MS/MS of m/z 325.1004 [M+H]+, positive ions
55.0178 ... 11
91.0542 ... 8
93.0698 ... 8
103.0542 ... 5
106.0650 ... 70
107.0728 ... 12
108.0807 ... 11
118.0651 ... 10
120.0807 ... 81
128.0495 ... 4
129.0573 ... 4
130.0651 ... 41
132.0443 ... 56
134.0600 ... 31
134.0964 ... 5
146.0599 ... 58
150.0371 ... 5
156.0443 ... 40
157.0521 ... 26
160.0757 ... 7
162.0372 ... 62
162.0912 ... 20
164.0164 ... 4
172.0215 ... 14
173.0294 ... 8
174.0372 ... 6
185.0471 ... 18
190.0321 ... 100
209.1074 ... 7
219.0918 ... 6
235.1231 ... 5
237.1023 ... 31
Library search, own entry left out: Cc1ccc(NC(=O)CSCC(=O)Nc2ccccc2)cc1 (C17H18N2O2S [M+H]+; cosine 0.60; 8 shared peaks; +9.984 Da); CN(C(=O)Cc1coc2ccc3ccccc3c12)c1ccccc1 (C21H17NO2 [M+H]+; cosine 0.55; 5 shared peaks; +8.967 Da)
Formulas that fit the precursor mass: C18H16N2O2S (-0.4 ppm), C18H13F5 (-1.9 ppm), C7H16ClF3N6O3 (+2.1 ppm), C26H12 (-2.4 ppm); 37 CHNOPSFCl formulas within 5 ppm
What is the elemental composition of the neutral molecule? C18H16N2O2S
Can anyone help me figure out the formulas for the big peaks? 190.0321 C10H8NOS+; 162.0372 C9H8NS+; 146.0599 C9H8NO+; 120.0807 C8H10N+; 106.0650 C7H8N+
SMILES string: Cc1ccc(N2C(=O)CCSC23C(=O)Nc2ccccc23)cc1
Instrument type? Orbitrap ID-X
Collision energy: 60% (normalized)
